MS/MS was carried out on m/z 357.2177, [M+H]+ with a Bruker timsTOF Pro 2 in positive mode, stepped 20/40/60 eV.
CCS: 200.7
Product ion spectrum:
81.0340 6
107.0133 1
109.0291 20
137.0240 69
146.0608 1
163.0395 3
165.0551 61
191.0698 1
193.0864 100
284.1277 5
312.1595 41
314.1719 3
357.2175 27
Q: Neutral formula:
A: C21H28N2O3
Q: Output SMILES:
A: N(C(=O)c1ccc(OCC)c(OCC)c1)c1cc(CN(C)C)ccc1C
